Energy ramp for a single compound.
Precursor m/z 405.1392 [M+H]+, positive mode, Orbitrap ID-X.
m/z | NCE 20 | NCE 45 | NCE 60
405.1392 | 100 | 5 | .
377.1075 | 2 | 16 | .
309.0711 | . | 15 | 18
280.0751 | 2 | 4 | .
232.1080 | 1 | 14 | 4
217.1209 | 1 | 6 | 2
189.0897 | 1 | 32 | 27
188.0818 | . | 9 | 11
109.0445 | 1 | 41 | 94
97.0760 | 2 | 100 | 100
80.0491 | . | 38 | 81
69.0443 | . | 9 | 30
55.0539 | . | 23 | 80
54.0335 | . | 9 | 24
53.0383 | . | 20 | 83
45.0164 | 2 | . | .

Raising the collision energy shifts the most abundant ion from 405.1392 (C19H22FN4O3S+) to 97.0760 (C5H9N2+).
Fragments: 377.1075 C17H18FN4O3S+, 189.0897 C10H11N3O+, 188.0818 C10H10N3O+, 109.0445 C7H6F+, 97.0760 C5H9N2+, 69.0443 C3H5N2+, 55.0539 C4H7+, 53.0383 C4H5+
Formula: C19H21FN4O3S
Name: 5-(5-CYCLOBUTYL-1,3,4-OXADIAZOL-2-YL)-N-[(2-FLUOROPHENYL)METHYL]-2,4-DIMETHYL-1H-PYRROLE-3-SULFONAMIDE
Smiles: O=S(=O)(NCc1ccccc1F)c1c(C)[nH]c(-c2nnc(C3CCC3)o2)c1C
